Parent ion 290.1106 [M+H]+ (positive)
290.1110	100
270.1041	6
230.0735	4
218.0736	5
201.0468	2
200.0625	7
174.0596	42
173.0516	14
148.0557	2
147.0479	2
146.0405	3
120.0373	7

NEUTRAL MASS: 289.1027
FORMULA: C15H13F2N3O
FRAGMENTS: 270.1041 C15H13FN3O+; 230.0735 C12H9FN3O+; 218.0736 C11H9FN3O+
SMILES: O=C(NCC1(F)CC1)c1ccc(-c2cncnc2)cc1F
NAME: 2-fluoro-N-[(1-fluorocyclopropyl)methyl]-4-(pyrimidin-5-yl)benzamide
INSTRUMENT: Bruker timsTOF Pro 2
COLLISION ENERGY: stepped 20/40/60 eV
CCS: 178.2
